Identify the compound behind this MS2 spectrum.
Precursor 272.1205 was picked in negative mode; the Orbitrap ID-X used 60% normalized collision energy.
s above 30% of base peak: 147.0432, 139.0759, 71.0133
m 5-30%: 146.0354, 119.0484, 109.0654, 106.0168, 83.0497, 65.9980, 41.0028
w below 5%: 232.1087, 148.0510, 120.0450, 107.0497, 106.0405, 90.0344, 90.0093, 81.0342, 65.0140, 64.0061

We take [M-H]-, so the intact neutral weighs 272.1205 + 1.0073 = 273.1278 Da.
At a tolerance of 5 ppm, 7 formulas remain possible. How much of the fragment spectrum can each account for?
C15H16FN3O +0.1 ppm, 73%
C7H20FN5O3S +2.5 ppm, 43%
C12H17F2N3O2 -4.1 ppm, 96%
C18H15N3 +4.3 ppm, 7%
Formula C12H17F2N3O2 matches the most product ion signal (-4.1 ppm, 5 rings plus double bonds).
The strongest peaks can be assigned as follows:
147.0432 C7H5N3O-, loss of C5H11F2O
146.0354 C7H4N3O-, loss of C5H12F2O
119.0484 C6H5N3-, loss of C6H11F2O2
109.0654 C7H9O-, loss of C5H7F2N3O
106.0168 C5H2N2O-, loss of C7H14F2NO
83.0497 C5H7O-, loss of C7H9F2N3O
41.0028 C2HO-, loss of C10H15F2N3O
Bond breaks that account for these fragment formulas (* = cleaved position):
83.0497 *C1CCOCC1
Structure: Cc1[nH]nc(C(F)F)c1NC(=O)CC1CCOCC1 (C12H17F2N3O2).
